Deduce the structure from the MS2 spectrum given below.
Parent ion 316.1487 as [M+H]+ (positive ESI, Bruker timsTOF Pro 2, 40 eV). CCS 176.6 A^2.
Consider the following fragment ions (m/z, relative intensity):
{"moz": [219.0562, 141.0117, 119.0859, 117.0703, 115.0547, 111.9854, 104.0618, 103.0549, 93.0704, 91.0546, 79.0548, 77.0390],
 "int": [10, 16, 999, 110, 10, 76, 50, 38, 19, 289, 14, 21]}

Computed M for [M+H]+: 316.1487 - 1.0073 = 315.1414
formula_candidates=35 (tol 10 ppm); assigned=C17H21N3OS; error=+2.8 ppm; rdbe=9
MS2 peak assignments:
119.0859 C9H11+, loss of C8H11N3OS
117.0703 C9H9+, loss of C8H13N3OS
111.9854 C4H2NOS+, loss of C13H20N2
104.0618 C8H8+, loss of C9H14N3OS
103.0549 C8H7+, loss of C9H15N3OS
91.0546 C7H7+, loss of C10H15N3OS; benzyl/tropylium
Here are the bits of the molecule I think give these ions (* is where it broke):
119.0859 *Cc1ccc(CC)cc1
117.0703 *Cc1ccc(CC)cc1
111.9854 *C(=O)c1csc(*)n1
104.0618 *c1ccc(CC)cc1
The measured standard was 2-(aminomethyl)-N-cyclopropyl-N-[(4-ethylphenyl)methyl]-1,3-thiazole-4-carboxamide (C17H21N3OS), SMILES CCc1ccc(CN(C(=O)c2csc(CN)n2)C2CC2)cc1.
